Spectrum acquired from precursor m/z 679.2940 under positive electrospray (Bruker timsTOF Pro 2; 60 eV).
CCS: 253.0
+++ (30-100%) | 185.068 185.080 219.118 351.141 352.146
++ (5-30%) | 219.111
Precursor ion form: [2M+Na]+. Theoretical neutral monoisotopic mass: 328.1535. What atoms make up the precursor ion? C34H40N8NaO6+. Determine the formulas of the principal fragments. 219.111 C10H16N2NaO2+, 185.068 C9H10N2NaO+. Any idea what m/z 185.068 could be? C9H10N2NaO+. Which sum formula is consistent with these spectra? C17H20N4O3. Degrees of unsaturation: 10. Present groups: amide, pyridine, morpholine. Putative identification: (2R,3S)-3-(3-cyclopropyl-1,2,4-oxadiazol-5-yl)-2-methyl-4-(6-methylpyridine-2-carbonyl)morpholine. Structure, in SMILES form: Cc1cccc(C(=O)N2CCOC(C)C2c2nc(C3CC3)no2)n1.
